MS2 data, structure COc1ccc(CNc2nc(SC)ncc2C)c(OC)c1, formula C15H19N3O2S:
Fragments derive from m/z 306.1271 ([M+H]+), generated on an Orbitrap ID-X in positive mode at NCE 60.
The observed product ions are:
big peaks	121.0646, 151.0752
mid-size peaks	91.0539, 139.0752
small peaks	77.0382, 95.0489, 149.0709
